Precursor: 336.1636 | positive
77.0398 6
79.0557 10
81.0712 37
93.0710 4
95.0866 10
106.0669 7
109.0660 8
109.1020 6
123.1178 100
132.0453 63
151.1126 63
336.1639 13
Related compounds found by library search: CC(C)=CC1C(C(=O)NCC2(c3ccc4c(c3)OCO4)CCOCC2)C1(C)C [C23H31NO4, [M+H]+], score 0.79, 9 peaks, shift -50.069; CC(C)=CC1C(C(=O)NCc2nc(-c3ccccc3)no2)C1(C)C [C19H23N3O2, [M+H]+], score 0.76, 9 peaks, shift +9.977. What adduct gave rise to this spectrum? [M+H]+. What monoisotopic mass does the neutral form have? 335.1555. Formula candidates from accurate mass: C18H25NO3S (+2.4 ppm), C14H24F2N3O2P (-3.3 ppm), C11H22FN7O2S (+7.0 ppm), C15H21N5O4 (-9.0 ppm); 35 CHNOPSFCl formulas within 10 ppm. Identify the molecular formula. C18H25NO3S. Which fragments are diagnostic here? 77.0398 = phenyl. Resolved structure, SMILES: C(=C(C)C)C1C(C(=O)Nc2ccccc2CS(C)(=O)=O)C1(C)C. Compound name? N-[2-(methanesulfonylmethyl)phenyl]-2,2-dimethyl-3-(2-methylprop-1-en-1-yl)cyclopropane-1-carboxamide. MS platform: Bruker timsTOF Pro 2. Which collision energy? 20/40/60 eV combined. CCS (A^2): 180.8.
